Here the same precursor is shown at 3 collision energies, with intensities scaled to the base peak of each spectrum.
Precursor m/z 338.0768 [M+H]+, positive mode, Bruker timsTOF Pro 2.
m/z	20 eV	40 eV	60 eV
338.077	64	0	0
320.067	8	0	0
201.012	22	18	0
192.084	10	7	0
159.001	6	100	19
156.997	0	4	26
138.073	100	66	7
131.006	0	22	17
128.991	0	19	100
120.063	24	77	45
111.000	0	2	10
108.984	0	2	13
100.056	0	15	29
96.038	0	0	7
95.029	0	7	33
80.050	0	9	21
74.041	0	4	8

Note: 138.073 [C5H10F2NO+] is the top peak at low CE, replaced by 128.991 [C6H3ClF+] once the energy is high.
1. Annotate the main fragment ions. 201.012 C9H7ClFO2+; 138.073 C5H10F2NO+; 131.006 C6H5ClF+; 128.991 C6H3ClF+; 120.063 C5H8F2N+; 111.000 C6H4Cl+; 108.984 C6H2Cl+; 100.056 C5H7FN+
2. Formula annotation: C14H15ClF3NO3
3. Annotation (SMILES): O=C(CCOc1ccc(F)c(Cl)c1)N1CC(F)(F)CC1CO
